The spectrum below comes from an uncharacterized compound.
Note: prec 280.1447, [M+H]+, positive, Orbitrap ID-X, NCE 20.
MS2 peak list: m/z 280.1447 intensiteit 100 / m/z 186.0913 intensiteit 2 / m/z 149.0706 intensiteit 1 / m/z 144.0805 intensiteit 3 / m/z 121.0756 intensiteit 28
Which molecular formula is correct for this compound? C17H17N3O
Assigned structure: c1nc2c([nH]1)CC(C(=O)c1cn(C)c3ccccc13)CC2
Name: Ramosetron
